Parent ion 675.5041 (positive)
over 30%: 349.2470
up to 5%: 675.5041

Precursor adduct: [2M+Na]+
Top-ranked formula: C18H34N2O3
Which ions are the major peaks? 349.2470 C18H34N2NaO3+
Instrument: Bruker timsTOF Pro 2
Collision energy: 20 eV
CCS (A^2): 273.2
